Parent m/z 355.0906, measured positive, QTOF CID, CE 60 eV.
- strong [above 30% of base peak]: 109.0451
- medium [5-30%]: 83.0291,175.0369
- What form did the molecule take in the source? [M+H]+
- exact_mass_neutral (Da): 354.0827
- Candidate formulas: C16H13F3N2O4 (+1.6 ppm), C12H18ClF2N4O2P (+2.6 ppm), C18H14N2O6 (-5.3 ppm), C9H16F2N8OS2 (-6.6 ppm), C16H14ClF3N4 (-7.3 ppm); 128 CHNOPSFCl formulas within 10 ppm
- Which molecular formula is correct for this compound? C16H13F3N2O4
- Which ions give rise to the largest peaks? 175.0369 C8H6F3O+
- State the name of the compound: 5-[methyl({[2-(trifluoromethoxy)phenyl]methyl})carbamoyl]pyridine-2-carboxylic acid
- Output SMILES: O=C(O)c1ccc(C(=O)N(C)Cc2ccccc2OC(F)(F)F)cn1
